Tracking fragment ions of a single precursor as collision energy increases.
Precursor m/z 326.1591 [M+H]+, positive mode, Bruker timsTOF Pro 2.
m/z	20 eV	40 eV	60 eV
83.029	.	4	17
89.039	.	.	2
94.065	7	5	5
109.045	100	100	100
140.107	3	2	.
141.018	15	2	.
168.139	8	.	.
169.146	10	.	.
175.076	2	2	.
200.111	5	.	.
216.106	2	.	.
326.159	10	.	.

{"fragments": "141.018 C7H6FS+; 109.045 C7H6F+", "formula": "C17H24FNO2S", "smiles": "CC(C(=O)NCC1CCCCC1)S(=O)Cc1ccc(F)cc1"}
